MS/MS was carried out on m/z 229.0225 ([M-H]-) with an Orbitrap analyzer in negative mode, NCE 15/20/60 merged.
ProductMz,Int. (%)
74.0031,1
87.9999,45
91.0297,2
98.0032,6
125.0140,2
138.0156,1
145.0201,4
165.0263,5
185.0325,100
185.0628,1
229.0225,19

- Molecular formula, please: C9H5F3N2O2
- Proposed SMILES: O=C(O)c1ccc2nc(C(F)(F)F)cn2c1
